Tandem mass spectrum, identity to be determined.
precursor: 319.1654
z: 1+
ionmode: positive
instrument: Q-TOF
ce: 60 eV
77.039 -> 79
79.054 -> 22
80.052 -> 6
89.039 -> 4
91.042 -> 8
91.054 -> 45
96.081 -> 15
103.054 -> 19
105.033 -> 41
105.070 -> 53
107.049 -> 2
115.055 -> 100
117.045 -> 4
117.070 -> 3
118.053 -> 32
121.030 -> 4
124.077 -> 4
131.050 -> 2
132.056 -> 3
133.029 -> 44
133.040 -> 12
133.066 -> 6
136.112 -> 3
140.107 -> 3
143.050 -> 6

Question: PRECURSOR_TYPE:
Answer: [M+H]+
Question: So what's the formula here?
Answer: C17H22N2O4
Question: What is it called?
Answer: 2-[1-(2-cyclopropoxybenzoyl)-3-hydroxypiperidin-3-yl]acetamide
Question: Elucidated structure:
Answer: NC(=O)CC1(O)CCCN(C(=O)c2ccccc2OC2CC2)C1
